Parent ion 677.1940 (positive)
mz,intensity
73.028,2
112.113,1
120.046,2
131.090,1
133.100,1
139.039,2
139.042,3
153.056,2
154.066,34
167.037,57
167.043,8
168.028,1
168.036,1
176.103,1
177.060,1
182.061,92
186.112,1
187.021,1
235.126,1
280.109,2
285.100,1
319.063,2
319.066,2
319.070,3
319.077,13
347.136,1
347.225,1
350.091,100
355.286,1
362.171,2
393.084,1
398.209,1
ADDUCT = [2M+Na]+
FORMULA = C17H14FN3O3
FRAGMENTS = 182.061 C9H9FNO2+; 154.066 C8H9FNO+
SMILES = COc1cc(F)ccc1N(C)C(=O)c1cc(-c2cccnc2)on1
NAME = N-(4-fluoro-2-methoxyphenyl)-N-methyl-5-(pyridin-3-yl)-1,2-oxazole-3-carboxamide
INSTRUMENT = Bruker timsTOF Pro 2
COLLISION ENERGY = 60 eV
CCS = 261.1
